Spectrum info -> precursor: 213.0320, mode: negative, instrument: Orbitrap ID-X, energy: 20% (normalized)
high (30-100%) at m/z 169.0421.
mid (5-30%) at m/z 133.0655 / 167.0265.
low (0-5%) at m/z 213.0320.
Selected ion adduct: [M-H]-
Neutral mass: 214.0397
Deduce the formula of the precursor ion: C10H10ClO3-
Fragmentation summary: 169.0421 C9H10ClO-, 167.0265 C9H8ClO-, 133.0655 C9H9O-
m/z 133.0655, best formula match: C9H9O-
What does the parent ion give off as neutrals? CO2 (carbon dioxide) to 169.0421; CH2O2 (formic acid (or H2O + CO)) to 167.0265
Formula: C10H11ClO3
What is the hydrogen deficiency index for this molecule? 5
Functional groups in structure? carboxylic acid; alcohol; benzene ring; aryl chloride
Suggested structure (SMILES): CCC(O)(C(=O)O)c1cccc(Cl)c1
Structure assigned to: 2-(3-chlorophenyl)-2-hydroxybutanoic acid
